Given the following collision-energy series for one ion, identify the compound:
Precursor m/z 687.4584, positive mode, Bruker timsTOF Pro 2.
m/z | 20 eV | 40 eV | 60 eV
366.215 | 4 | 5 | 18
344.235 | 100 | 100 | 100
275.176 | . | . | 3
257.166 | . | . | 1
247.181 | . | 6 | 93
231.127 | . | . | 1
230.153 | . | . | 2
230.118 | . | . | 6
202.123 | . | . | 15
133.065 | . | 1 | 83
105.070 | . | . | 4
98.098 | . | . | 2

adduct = [2M+H]+
fragments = 344.235 C20H30N3O2+, 247.181 C15H23N2O+, 202.123 C13H16NO+, 133.065 C9H9O+
formula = C20H29N3O2
smiles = Cc1cccc(C(=O)N2CCCC(CNC(=O)C3CCCN3)C2)c1C
name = N-{[1-(2,3-dimethylbenzoyl)piperidin-3-yl]methyl}pyrrolidine-2-carboxamide
